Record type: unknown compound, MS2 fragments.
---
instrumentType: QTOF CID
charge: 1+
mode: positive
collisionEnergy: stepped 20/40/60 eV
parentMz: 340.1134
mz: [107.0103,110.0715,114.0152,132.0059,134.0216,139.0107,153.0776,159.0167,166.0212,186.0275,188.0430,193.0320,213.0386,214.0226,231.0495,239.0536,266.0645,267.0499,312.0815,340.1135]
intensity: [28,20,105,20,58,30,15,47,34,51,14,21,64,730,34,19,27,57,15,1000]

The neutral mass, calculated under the [M+H]+ assumption, is 340.1134 - 1.0073 = 339.1061 Da.
Of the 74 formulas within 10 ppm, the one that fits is C13H12F3N7O (+1.7 ppm, RDBE 10).
Working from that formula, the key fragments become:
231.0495 C8H6F3N4O+, loss of C5H7N3
214.0226 C8H3F3N3O+, loss of C5H10N4
213.0386 C8H4F3N4+, loss of C5H9N3O
186.0275 C7H3F3N3+, loss of C6H10N4O
166.0212 C7H2F2N3+, loss of C6H11FN4O
Bond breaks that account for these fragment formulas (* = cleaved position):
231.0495 *NC(=O)c1cc2nccc(C(F)(F)F)n2n1
214.0226 *C(=O)c1cc2nccc(C(F)(F)F)n2n1
186.0275 *c1cc2nccc(C(F)(F)F)n2n1
Candidate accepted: n1cc(CNC(=O)c2cc3nccc(C(F)(F)F)n3n2)n(CC)n1, C13H12F3N7O.
